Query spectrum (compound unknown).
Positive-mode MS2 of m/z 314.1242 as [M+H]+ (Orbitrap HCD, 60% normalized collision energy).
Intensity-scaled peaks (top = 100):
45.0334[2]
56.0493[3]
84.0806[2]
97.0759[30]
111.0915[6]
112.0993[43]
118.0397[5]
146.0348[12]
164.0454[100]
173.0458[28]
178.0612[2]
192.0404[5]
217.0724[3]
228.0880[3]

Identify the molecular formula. C15H15N5O3
2D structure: O=C(c1cc2c(=O)nc[nH]c2cn1)N1CCN(C2CC2)C(=O)C1
